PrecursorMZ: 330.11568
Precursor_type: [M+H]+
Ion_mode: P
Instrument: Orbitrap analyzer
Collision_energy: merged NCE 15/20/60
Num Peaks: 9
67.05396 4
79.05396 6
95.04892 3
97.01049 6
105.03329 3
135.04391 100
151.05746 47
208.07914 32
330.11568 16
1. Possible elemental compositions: C18H19NO3S (-0.5 ppm), C10H23N3O5S2 (+1.5 ppm), C12H20N5O2PS (+2.6 ppm), C13H19F4NO2S (+3.5 ppm); 28 CHNOPSFCl formulas within 5 ppm
2. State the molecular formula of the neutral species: C18H19NO3S
3. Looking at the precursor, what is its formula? C18H20NO3S+
4. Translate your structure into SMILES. O=C(NCc1ccc2c(c1)OCO2)C1(c2cccs2)CCCC1
